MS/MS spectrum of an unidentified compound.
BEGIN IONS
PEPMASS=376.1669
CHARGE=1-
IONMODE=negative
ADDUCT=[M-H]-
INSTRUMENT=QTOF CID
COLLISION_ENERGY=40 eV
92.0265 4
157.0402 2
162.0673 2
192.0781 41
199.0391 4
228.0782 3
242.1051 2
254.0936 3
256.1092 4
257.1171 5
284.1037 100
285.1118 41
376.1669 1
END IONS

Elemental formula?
C22H23N3O3
Which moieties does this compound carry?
amide; benzene ring; pyrazole
Elucidated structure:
O=C(Nc1cc(C2CCOCC2)[nH]n1)c1cccc(OCc2ccccc2)c1
